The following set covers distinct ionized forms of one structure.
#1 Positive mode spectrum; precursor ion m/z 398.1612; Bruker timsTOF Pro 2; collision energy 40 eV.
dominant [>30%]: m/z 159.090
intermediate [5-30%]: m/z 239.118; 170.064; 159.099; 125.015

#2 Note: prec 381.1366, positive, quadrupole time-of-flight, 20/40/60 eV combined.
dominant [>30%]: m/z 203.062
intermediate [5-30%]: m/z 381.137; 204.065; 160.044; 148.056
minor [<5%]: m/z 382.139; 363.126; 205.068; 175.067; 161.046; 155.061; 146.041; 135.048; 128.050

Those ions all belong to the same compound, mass 380.1274 from 398.1612 as [M+NH4]+; 380.1293 from 381.1366 as [M+H]+.
formula	C20H17FN4O3
fragments	from the [M+H]+ precursor, 203.062 C11H8FN2O+; 160.044 C9H5FN2+; 146.041 C9H5FN+
smiles	c1cc(-n2ccc(C(=O)Nc3ccc4c(c3)NC(=O)C(C)O4)n2)c(C)cc1F
name	1-(4-fluoro-2-methylphenyl)-N-(2-methyl-3-oxo-3,4-dihydro-2H-1,4-benzoxazin-6-yl)-1H-pyrazole-3-carboxamide
